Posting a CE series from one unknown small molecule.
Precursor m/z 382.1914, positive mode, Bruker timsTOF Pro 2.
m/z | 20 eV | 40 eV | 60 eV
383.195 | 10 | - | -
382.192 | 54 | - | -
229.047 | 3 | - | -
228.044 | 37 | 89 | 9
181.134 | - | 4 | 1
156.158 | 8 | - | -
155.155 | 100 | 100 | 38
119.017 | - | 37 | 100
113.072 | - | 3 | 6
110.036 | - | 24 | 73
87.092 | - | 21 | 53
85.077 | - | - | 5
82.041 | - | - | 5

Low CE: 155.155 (C9H19N2+) most intense. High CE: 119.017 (C4H7O2S+) most intense.
Question: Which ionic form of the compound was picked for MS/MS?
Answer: [M+H]+
Question: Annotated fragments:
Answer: 155.155 C9H19N2+, 119.017 C4H7O2S+, 110.036 C4H4N3O+, 87.092 C4H11N2+
Question: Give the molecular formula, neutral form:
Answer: C17H27N5O3S
Question: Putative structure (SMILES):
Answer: O=C(Nc1ccnn1C1CCS(=O)(=O)C1)N1CCN(C2CCCC2)CC1
Question: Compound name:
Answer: 4-cyclopentyl-N-[1-(1,1-dioxo-1lambda6-thiolan-3-yl)-1H-pyrazol-5-yl]piperazine-1-carboxamide
